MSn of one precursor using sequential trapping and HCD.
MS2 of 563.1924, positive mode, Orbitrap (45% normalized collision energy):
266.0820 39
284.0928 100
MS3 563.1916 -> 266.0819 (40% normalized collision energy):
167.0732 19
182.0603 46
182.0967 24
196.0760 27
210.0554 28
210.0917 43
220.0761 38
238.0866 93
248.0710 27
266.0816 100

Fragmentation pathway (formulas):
C32H27N4O6+ -(C16H15N3O3)-> C16H12NO3+
1. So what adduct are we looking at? [M+H]+
2. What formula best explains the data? C32H26N4O6
3. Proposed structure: COc1cc2nccc(Oc3ccc(NC(=O)c4cc5c(n(-c6ccccc6)c4=O)CCCC5=O)nc3)c2cc1OC
